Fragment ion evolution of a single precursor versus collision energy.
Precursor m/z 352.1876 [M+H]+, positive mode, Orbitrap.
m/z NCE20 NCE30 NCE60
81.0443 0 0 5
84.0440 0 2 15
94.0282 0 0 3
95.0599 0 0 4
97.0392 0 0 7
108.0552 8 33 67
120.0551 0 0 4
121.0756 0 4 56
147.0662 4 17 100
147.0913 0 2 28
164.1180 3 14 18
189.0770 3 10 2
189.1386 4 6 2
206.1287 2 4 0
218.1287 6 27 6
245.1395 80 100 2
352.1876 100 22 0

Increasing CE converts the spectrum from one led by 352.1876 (C18H22N7O+) to one led by 147.0662 (C7H7N4+).
Formula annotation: C18H21N7O. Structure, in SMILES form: O=C(CCNc1cnc2cnccn12)N1CCN(c2ccccn2)CC1. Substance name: 3-({IMIDAZO[1,2-A]PYRAZIN-3-YL}AMINO)-1-[4-(PYRIDIN-2-YL)PIPERAZIN-1-YL]PROPAN-1-ONE.
